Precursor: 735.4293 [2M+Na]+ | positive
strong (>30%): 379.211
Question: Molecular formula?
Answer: C20H28N4O2
Question: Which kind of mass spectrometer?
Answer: Bruker timsTOF Pro 2
Question: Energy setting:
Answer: stepped 20/40/60 eV
Question: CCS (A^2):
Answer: 259.7
